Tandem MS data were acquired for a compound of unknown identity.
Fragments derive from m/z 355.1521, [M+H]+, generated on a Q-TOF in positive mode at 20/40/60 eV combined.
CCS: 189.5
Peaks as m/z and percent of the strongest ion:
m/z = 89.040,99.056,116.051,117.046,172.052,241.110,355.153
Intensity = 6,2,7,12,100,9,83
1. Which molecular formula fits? C17H18N6O3
2. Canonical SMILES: C1C(O)C(Oc2cnn(C)c2)CN1C(=O)c1cnn(-c2ccccc2)n1
